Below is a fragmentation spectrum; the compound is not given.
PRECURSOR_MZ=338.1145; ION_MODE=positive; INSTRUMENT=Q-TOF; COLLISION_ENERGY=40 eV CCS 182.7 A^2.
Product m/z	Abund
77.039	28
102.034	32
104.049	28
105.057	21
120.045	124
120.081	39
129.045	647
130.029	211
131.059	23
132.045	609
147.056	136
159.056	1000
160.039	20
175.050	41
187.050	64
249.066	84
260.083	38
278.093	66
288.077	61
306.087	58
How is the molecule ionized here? [M+H]+. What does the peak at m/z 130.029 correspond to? C8H4NO+. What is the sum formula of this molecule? C18H15N3O4. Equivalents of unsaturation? 13. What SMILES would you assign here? COC(=O)c1ccccc1NC(=O)Cn1cnc2ccccc2c1=O. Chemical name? methyl 2-[2-(4-oxo-3,4-dihydroquinazolin-3-yl)acetamido]benzoate.
